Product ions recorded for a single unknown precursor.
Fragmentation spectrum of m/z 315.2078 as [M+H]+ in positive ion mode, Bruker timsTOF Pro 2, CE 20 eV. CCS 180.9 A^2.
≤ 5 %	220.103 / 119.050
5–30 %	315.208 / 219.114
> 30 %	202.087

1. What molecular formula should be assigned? C19H26N2O2
2. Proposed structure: CCCC1(CNC(=O)c2cccc(CN3CCCC3=O)c2)CC1
